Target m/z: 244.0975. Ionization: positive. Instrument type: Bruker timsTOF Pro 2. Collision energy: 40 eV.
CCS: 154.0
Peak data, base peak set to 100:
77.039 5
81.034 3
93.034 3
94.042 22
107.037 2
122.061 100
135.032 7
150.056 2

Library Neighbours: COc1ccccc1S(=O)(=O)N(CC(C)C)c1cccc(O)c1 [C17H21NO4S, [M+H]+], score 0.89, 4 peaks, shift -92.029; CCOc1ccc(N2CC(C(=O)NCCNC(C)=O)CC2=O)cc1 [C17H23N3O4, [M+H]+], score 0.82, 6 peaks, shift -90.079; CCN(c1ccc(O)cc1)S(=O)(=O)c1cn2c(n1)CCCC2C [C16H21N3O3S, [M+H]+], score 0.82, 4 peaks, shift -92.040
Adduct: [M+H]+
Neutral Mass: 243.0895
Formula: C14H13NO3
Fragments: 135.032 C7H5NO2+, 122.061 C7H8NO+, 94.042 C6H6O+, 93.034 C6H5O+, 77.039 C6H5+
Smiles: CN(C(=O)Oc1ccccc1)c1ccc(O)cc1
Name: phenyl N-(4-hydroxyphenyl)-N-methylcarbamate
